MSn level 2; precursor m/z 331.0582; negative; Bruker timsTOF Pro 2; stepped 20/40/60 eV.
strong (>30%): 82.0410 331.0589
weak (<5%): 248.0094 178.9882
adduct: [M-H]-
formula: C13H12ClF3N4O
precursor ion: C13H11ClF3N4O-
smiles: Cc1nncn1CCNC(=O)c1cc(Cl)cc(C(F)(F)F)c1
